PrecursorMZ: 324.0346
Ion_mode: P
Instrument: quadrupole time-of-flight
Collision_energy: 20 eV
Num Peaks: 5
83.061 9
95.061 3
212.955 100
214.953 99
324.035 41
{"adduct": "[M+H]+", "formula": "C13H14BrN3O2", "smiles": "Cn1nccc1CNCc1cc(Br)c2c(c1)OCO2"}
